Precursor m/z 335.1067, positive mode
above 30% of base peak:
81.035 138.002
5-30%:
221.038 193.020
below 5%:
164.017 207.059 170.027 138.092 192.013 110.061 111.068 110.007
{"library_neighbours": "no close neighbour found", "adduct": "[M+H]+", "formula": "C16H18N2O4S", "fragments": "221.038 C10H9N2O2S+, 193.020 C9H7NO2S+, 164.017 C8H6NOS+, 138.002 C6H4NOS+, 81.035 C5H5O+", "smiles": "COC(=O)c1ccsc1N1CCC(N(C)Cc2ccco2)C1=O", "name": "methyl 2-(3-{[(furan-2-yl)methyl](methyl)amino}-2-oxopyrrolidin-1-yl)thiophene-3-carboxylate", "instrument": "Bruker timsTOF Pro 2", "collision_energy": "40 eV", "ccs": "172.0"}
